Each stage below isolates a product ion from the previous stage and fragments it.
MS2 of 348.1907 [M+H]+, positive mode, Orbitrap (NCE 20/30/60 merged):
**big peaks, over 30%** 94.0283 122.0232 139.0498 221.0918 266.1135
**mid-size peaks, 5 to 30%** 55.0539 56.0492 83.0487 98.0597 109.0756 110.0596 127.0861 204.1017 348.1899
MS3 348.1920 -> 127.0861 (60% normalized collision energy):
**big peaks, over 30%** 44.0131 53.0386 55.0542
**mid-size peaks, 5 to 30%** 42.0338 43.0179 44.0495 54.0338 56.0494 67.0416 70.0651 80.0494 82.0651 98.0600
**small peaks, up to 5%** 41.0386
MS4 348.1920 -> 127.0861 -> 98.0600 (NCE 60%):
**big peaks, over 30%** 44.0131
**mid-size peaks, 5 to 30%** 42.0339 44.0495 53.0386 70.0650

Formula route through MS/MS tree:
C18H26N3O4+ -(C12H15NO3)-> C6H11N2O+ -(CH3N)-> C5H8NO+
FORMULA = C18H25N3O4
SMILES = NC(=O)C1(O)CCN(C(=O)c2ccnc(OC3CCCCC3)c2)CC1
